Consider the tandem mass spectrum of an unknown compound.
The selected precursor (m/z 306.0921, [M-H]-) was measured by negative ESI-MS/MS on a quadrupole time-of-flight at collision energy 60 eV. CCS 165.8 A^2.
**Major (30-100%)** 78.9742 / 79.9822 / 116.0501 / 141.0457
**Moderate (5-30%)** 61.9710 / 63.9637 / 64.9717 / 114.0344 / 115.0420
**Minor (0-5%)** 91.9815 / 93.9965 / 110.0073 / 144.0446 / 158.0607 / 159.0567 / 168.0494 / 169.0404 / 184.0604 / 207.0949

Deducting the [M-H]- adduct from the precursor gives 306.0921 + 1.0073 = 307.0994 Da.
There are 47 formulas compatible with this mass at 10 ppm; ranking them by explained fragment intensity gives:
C14H17N3O3S +1.0 ppm, 100%
C8H18N7O2PS +4.4 ppm, 100%
C12H22NO4PS -4.4 ppm, 94%
C11H18FN3O4S -2.7 ppm, 88%
Parsimony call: C14H17N3O3S (+1.0 ppm, RDBE 8) beats C8H18N7O2PS, which covers the fragments equally but needs more heteroatom kinds.
Given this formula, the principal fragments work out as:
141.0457 C9H5N2-, loss of C5H11NO3S
116.0501 C8H6N-, loss of C6H10N2O3S
79.9822 H2NO2S-, loss of C14H14N2O
78.9742 HNO2S-, loss of C14H15N2O
63.9637 O2S-, loss of C14H16N3O
Fragment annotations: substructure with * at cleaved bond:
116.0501 *c1cccc2cc[nH]c12
79.9822 *S(N)(=O)=O
78.9742 *S(N)(=O)=O
Candidate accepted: c1cc(C(=O)N2CCC(CS(N)(=O)=O)C2)c2[nH]ccc2c1, C14H17N3O3S.
